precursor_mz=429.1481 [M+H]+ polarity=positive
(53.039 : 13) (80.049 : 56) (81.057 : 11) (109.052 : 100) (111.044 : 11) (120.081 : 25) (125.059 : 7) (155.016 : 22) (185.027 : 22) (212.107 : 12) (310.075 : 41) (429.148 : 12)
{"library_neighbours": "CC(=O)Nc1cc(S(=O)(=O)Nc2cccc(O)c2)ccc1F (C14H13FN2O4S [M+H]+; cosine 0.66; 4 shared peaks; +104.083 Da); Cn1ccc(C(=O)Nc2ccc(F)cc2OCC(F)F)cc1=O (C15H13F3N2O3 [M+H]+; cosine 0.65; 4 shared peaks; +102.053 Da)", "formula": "C22H24N2O5S", "precursor_ion": "C22H25N2O5S+", "fragments": "310.075 C14H16NO5S+; 109.052 C6H7NO+; 80.049 C5H6N+", "rdbe": "12", "smiles": "COc1ccc(OC)c(S(=O)(=O)NCC(c2ccco2)N2CCc3ccccc32)c1", "instrument": "Orbitrap ID-X, MSn scans merged into one pseudo-MS2", "collision_energy": "stepped or merged NCE 15/20/40/60"}
